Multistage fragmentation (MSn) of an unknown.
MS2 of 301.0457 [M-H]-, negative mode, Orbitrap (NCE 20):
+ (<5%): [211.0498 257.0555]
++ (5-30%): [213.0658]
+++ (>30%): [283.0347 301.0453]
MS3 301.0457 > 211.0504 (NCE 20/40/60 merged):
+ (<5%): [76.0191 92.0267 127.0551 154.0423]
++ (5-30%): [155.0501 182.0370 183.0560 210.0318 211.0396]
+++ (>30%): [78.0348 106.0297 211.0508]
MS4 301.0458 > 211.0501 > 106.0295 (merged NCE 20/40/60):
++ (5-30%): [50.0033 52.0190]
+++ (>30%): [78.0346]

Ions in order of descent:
C14H9N2O6- -(C2H2O4)-> C12H7N2O2- -(C6H3NO)-> C6H4NO-
Q: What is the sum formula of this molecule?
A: C14H10N2O6
Q: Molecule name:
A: Olsalazine
Q: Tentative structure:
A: O=C(O)c1cc(N=Nc2ccc(O)c(C(=O)O)c2)ccc1O
